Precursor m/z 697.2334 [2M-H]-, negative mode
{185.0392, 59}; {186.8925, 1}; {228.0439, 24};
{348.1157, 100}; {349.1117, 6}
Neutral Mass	349.1209
Formula	C15H19N5O3S
Precursor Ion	C30H37N10O6S2-
Smiles	NS(=O)(=O)c1cccc(CNC(=O)NC2CCCc3cn[nH]c32)c1
Instrument	Bruker timsTOF Pro 2
Collision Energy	40 eV
Ccs	267.2
